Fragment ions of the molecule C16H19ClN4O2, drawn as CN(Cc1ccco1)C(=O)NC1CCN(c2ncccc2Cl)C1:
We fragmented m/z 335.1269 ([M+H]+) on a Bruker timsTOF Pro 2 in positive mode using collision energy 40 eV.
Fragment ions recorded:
strong (>30%): 81.034 181.053 224.059
medium (5-30%): 111.995 139.006 141.022 153.022 166.030 179.037 196.064
weak (<5%): 196.027 206.049
